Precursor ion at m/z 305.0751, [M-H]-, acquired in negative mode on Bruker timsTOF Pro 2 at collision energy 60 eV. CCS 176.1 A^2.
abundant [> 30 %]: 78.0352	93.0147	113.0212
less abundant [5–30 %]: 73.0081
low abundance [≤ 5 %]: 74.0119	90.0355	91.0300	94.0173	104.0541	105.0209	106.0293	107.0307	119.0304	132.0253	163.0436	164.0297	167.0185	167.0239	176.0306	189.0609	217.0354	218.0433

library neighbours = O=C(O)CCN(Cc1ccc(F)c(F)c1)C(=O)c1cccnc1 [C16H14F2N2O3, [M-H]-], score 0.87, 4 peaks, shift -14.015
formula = C15H12F2N2O3
fragments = 167.0185 C8H3F2NO-; 113.0212 C6H3F2-; 93.0147 C6H2F-; 91.0300 C5H3N2-; 78.0352 C5H4N-; 73.0081 C6H-
rdbe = 10
name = 6-{[1-(3,4-difluorophenyl)ethyl]carbamoyl}pyridine-2-carboxylic acid
smiles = CC(NC(=O)c1cccc(C(=O)O)n1)c1ccc(F)c(F)c1
